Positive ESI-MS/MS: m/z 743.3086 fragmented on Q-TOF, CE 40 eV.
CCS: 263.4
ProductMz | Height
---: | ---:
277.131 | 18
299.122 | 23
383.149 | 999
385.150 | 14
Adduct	[2M+Na]+
Formula	C21H20N4O2
Smiles	N#Cc1ccc(OCCN2Cc3ccccc3CC2c2nnc(C)o2)cc1
